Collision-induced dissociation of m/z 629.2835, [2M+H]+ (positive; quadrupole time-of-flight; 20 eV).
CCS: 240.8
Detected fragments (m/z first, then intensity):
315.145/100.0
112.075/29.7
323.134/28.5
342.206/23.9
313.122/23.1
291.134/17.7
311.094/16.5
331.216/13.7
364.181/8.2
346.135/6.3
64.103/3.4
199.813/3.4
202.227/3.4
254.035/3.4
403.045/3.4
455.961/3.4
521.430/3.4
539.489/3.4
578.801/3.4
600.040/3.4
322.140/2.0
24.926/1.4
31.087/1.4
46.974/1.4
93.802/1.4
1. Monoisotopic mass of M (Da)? 314.1379
2. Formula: C16H18N4O3
3. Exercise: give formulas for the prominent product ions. 315.145 C16H19N4O3+
4. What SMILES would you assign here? c1(C23CCCC2CN(C(=O)c2ccc(O)nc2)C3)nc(C)no1
5. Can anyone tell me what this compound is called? 5-[(3aR,6aR)-3a-(3-methyl-1,2,4-oxadiazol-5-yl)-octahydrocyclopenta[c]pyrrole-2-carbonyl]pyridin-2-ol
